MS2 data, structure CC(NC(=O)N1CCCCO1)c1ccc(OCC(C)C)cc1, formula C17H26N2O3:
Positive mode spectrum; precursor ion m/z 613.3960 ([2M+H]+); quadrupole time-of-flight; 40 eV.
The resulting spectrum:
114.056 6
121.065 24
131.082 7
157.097 100
177.128 75
307.203 14
Ion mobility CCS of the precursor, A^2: 256.8
